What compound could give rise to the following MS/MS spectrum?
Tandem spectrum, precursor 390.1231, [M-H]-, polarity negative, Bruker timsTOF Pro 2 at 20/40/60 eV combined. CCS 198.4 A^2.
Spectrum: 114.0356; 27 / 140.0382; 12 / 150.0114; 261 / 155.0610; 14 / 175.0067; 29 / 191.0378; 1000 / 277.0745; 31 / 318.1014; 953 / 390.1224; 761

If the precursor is [M-H]-, then M = 390.1231 + 1.0073 = 391.1304 Da.
Taking C19H22ClN3O4 from the 128 candidates at 10 ppm (+1.3 ppm error, RDBE 10).
Interpreting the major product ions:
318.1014 C16H17ClN3O2-, loss of C3H4O2
191.0378 C10H8ClN2-, loss of C9H13NO4
Proposed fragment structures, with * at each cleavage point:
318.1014 *N(C(=O)c1cn(-c2ccc(Cl)cc2)nc1C)C1CCOCC1
191.0378 *c1cn(-c2ccc(Cl)cc2)nc1C
With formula C19H22ClN3O4, the structure that explains the spectrum is Cc1nn(-c2ccc(Cl)cc2)cc1C(=O)N(CCC(=O)O)C1CCOCC1.
